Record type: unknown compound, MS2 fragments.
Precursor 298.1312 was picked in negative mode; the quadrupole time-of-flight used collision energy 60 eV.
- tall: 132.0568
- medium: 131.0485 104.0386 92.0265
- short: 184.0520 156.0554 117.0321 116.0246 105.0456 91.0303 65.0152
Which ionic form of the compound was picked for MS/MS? [M-H]-. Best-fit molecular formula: C15H17N5O2. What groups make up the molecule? aniline nitrogen; nitrile; pyridine. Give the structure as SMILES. Cc1cc(NCC2CCOC2c2nc(C)no2)c(C#N)cn1. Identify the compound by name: 6-methyl-4-({[(2S,3S)-2-(3-methyl-1,2,4-oxadiazol-5-yl)oxolan-3-yl]methyl}amino)pyridine-3-carbonitrile.
